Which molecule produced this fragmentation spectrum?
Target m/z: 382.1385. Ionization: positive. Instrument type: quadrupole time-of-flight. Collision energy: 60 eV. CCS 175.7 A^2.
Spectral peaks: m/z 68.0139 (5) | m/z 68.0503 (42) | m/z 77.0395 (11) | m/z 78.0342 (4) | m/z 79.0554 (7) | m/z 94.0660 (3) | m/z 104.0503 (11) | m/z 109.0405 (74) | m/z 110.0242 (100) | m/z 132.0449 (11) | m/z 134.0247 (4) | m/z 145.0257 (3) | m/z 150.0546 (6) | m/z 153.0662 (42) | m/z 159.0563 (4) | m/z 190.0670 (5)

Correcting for [M+H]+, the parent compound comes out at 382.1385 - 1.0073 = 381.1312 Da.
115 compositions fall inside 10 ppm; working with C18H18F3N3O3 (+3.1 ppm; RDBE 10).
What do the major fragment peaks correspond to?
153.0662 C7H9N2O2+, loss of C11H10F3NO
150.0546 C8H8NO2+, loss of C10H11F3N2O
145.0257 C7H4F3+, loss of C11H15N3O3
132.0449 C8H6NO+, loss of C10H13F3N2O2
110.0242 C5H4NO2+, loss of C13H15F3N2O
68.0503 C4H6N+, loss of C14H13F3N2O3
Best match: O=C(NCCOc1ccc(C(F)(F)F)cc1)c1ncoc1C1C2CNC1C2 [C18H18F3N3O3]
